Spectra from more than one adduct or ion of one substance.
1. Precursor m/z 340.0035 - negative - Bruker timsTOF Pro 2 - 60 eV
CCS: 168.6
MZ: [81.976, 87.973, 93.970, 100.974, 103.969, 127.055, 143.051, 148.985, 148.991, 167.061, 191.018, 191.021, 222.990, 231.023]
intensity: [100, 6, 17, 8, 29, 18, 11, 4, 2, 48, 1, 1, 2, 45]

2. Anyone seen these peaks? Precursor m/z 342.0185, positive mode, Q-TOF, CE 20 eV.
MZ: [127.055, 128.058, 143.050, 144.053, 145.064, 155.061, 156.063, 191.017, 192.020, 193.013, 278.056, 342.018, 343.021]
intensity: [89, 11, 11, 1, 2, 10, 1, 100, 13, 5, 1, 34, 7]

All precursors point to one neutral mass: 341.0108 from 340.0035 as [M-H]-; 341.0112 from 342.0185 as [M+H]+.
Question: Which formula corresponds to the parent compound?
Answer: C13H9F2N3O2S2
Question: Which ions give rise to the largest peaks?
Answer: from the [M+H]+ precursor, 191.017 C10H7O2S+, 127.055 C10H7+
Question: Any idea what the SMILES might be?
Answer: c1cccc2cccc(S(=O)(=O)Nc3nnc(C(F)F)s3)c12
Question: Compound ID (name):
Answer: N-[5-(difluoromethyl)-1,3,4-thiadiazol-2-yl]naphthalene-1-sulfonamide
